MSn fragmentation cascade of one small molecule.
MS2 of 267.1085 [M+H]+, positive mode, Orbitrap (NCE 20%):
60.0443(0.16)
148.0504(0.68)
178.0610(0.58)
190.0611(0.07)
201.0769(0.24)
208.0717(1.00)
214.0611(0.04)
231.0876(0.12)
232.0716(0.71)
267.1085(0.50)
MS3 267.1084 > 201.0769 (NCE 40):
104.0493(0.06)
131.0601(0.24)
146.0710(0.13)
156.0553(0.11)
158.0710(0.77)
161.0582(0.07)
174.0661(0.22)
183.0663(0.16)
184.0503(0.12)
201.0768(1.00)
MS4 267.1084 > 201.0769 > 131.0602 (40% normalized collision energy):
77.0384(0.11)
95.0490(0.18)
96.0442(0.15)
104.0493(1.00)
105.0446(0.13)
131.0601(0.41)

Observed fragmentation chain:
C11H15N4O4+ -(CH6O3)-> C10H9N4O+
{"formula": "C11H14N4O4", "class": "Organoheterocyclic compounds > Pyrrolopyrimidines", "smiles": "O=c1nc[nH]c2c(C3NC(CO)C(O)C3O)c[nH]c12", "name": "Forodesine"}
